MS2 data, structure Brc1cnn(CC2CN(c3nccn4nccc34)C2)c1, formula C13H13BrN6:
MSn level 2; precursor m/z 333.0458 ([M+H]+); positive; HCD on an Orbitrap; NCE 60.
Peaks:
LARGE, above 30% of base peak: 147.066	187.098. MEDIUM, 5-30%: 94.065	119.060	120.055	120.068	158.955	198.986.
